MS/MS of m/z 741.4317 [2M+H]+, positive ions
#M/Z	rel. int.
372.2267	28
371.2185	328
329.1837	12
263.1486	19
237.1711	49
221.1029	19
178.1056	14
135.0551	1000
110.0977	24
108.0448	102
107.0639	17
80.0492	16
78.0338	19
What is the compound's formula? C19H26N6O2
For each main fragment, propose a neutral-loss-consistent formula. 371.2185 C19H27N6O2+; 135.0551 C7H7N2O+; 108.0448 C6H6NO+
Structural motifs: amide, pyridine, pyrrolidine
SMILES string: CNc1ncccc1C(=O)N1CCC(C2CC2)C1c1n[nH]c(=O)n1C(C)C
MS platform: Bruker timsTOF Pro 2
CE: 60 eV
CCS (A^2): 263.8
